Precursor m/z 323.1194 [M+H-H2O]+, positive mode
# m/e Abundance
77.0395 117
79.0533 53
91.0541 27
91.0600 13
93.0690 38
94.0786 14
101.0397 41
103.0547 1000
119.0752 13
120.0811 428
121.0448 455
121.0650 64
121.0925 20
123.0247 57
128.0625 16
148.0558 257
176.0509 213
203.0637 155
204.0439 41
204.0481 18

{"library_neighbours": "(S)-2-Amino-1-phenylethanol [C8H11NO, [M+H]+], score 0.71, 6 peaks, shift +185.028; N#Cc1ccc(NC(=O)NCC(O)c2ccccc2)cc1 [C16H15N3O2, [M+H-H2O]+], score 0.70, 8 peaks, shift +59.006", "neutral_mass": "340.1223", "formula": "C19H17FN2O3", "diagnostic_ions": "91.0541 = benzyl/tropylium", "smiles": "O=C(Cc1coc(-c2ccc(F)cc2)n1)NC(CO)c1ccccc1", "instrument": "Bruker timsTOF Pro 2", "collision_energy": "40 eV", "ccs": "173.6"}
